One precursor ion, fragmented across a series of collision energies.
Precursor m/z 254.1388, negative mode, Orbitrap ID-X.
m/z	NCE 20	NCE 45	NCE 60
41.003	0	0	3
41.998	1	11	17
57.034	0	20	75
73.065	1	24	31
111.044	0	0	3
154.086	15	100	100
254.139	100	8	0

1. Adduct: [M-H]-
2. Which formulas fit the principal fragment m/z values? 73.065 C4H9O-, 57.034 C3H5O-, 41.998 CNO-
3. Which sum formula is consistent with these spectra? C13H21NO4
4. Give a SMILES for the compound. CC(C)(C)OC(=O)N1CC2CCCC2(C(=O)O)C1
